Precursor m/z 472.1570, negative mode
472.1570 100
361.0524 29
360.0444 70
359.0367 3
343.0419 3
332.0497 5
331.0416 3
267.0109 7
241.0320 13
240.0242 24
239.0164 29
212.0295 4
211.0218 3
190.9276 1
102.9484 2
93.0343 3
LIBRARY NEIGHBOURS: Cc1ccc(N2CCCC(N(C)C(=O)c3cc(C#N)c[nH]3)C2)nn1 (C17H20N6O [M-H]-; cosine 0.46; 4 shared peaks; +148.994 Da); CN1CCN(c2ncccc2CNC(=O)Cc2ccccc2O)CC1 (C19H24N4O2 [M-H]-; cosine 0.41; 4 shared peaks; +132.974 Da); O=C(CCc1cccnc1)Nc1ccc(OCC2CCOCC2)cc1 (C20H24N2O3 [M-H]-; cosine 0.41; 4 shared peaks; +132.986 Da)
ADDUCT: [M-H]-
NEUTRAL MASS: 473.1661
FORMULA: C28H27NO4S
FRAGMENTS: 361.0524 C21H13O4S-, 240.0242 C14H8O2S-, 239.0164 C14H7O2S-
CLASS: Carbonyl compounds
NAME: raloxifene
SMILES: O=C(c1ccc(OCCN2CCCCC2)cc1)c1c(-c2ccc(O)cc2)sc2cc(O)ccc12
INSTRUMENT: Orbitrap ID-X
COLLISION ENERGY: merged NCE 20/45/60
